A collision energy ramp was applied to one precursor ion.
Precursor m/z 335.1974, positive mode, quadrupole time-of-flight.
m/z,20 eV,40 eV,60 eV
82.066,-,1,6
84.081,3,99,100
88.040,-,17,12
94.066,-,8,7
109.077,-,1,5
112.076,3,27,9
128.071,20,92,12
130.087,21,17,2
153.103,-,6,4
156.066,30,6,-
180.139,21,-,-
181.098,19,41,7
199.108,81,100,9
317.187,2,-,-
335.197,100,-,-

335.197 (C18H27N2O4+) dominates at low energy and 84.081 (C5H10N+) at high energy.
Q: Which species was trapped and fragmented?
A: [M+H]+
Q: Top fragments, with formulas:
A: 199.108 C9H15N2O3+, 181.098 C9H13N2O2+, 180.139 C11H18NO+, 156.066 C7H10NO3+, 130.087 C6H12NO2+, 128.071 C6H10NO2+, 112.076 C6H10NO+, 88.040 C3H6NO2+
Q: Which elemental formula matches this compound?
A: C18H26N2O4
Q: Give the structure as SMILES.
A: CC(C)c1ccccc1OCCNC(=O)N1CCCC(C(=O)O)C1
Q: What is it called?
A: (3S)-1-({2-[2-(propan-2-yl)phenoxy]ethyl}carbamoyl)piperidine-3-carboxylic acid
